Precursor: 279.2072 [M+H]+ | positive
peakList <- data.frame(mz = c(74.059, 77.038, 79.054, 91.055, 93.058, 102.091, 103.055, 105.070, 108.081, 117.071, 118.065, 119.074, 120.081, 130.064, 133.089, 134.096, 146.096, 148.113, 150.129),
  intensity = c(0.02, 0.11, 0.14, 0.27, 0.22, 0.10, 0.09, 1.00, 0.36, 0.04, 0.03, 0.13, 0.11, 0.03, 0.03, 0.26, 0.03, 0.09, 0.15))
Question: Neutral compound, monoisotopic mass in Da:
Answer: 278.1994
Question: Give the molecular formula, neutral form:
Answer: C16H26N2O2
Question: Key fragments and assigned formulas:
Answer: 134.096 C9H12N+, 108.081 C7H10N+, 91.055 C7H7+
Question: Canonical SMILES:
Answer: CCC(CO)NCC(=O)Nc1c(C)cccc1C(C)C
Question: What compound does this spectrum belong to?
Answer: 2-[(1-hydroxybutan-2-yl)amino]-N-[2-methyl-6-(propan-2-yl)phenyl]acetamide
Question: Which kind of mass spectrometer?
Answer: Bruker timsTOF Pro 2
Question: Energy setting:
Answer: 60 eV
Question: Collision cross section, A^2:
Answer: 170.8
